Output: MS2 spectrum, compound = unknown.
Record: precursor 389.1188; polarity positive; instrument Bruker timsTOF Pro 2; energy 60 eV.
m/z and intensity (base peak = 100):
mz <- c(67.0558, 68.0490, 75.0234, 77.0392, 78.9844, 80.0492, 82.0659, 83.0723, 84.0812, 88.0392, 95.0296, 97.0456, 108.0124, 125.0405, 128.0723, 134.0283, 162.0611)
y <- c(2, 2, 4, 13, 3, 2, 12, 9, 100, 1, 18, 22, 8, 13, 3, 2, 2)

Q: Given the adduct [M+H]+, what is the neutral mass? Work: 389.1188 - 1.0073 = 388.1115 Da.
Accurate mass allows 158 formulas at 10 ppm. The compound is C16H21FN2O6S (+2.8 ppm, 7 rings plus double bonds).
My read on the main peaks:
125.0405 C7H6FO+, loss of C9H16N2O5S
97.0456 C6H6F+, loss of C10H16N2O6S
95.0296 C6H4F+, loss of C10H18N2O6S
84.0812 C5H10N+, loss of C11H12FNO6S; tetrahydropyridinium (piperidine type)
82.0659 C5H8N+, loss of C11H14FNO6S
Fragmentation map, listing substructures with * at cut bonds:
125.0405 *COc1ccccc1F
97.0456 *c1ccccc1F
95.0296 *c1ccccc1F
84.0812 *C1CCN(*)CC1
The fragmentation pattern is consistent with CS(=O)(=O)N1CCC(N(CC(=O)O)C(=O)COc2ccccc2F)CC1, formula C16H21FN2O6S.
